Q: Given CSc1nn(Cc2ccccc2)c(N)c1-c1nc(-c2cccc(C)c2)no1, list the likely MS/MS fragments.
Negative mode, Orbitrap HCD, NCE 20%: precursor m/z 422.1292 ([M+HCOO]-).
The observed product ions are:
strong (>30%): 61.9876 376.1220 [C20H18N5OS-]
medium (5-30%): 44.9975 259.0641 328.1187 [C19H14N5O-]
weak (<5%): 46.9954 184.0501 211.0612
